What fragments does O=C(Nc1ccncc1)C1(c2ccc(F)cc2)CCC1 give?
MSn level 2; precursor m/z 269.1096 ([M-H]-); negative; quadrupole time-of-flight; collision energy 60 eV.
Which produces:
major: 135.025 [C8H4FO-] | moderate: 93.046 [C5H5N2-], 95.030 [C6H4F-]
Collision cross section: 164.6
